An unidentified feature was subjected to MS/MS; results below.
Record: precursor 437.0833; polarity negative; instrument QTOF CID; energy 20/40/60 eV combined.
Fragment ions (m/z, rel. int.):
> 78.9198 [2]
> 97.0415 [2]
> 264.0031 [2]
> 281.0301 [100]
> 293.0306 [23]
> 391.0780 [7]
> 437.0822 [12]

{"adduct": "[M+HCOO]-", "formula": "C17H21BrN4O2", "smiles": "Brc1ccc2c(c1)CCCCC2NC(=O)NCCc1nc(C)no1", "name": "1-{2-bromo-6,7,8,9-tetrahydro-5H-benzo[7]annulen-5-yl}-3-[2-(3-methyl-1,2,4-oxadiazol-5-yl)ethyl]urea"}
